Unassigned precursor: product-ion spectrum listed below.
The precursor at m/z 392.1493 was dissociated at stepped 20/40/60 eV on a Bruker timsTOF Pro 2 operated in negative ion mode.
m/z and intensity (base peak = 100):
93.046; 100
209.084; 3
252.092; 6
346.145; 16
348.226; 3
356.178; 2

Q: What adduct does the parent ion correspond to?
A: [M+HCOO]-
Q: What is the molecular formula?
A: C17H22ClN5O
Q: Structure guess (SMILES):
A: c1[nH]ncc1C(C)NC(=O)N1CCN(Cc2ccc(Cl)cc2)CC1
